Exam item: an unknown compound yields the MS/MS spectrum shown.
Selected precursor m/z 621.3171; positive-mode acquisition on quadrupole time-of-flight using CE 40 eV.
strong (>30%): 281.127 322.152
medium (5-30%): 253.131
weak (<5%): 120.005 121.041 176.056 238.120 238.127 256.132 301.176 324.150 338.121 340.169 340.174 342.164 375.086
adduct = [2M+Na]+
formula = C17H21N3O2
smiles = Cc1ccccc1CC1CN(C(=O)Nc2c(C)noc2C)C1
